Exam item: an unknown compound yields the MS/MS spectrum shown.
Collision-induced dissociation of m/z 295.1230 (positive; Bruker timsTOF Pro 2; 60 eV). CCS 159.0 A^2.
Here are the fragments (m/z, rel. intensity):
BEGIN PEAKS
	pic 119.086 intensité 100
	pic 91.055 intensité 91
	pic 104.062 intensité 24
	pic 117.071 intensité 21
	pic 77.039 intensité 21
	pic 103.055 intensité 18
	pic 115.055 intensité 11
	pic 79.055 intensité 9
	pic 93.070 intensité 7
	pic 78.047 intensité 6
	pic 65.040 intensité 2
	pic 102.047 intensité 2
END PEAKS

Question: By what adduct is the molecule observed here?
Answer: [M+H]+
Question: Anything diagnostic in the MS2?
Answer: 91.055 = benzyl/tropylium, 77.039 = phenyl
Question: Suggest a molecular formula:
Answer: C13H18N4O2S
Question: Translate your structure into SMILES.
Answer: Cn1nnnc1C(C)S(=O)(=O)Cc1ccc(C)c(C)c1
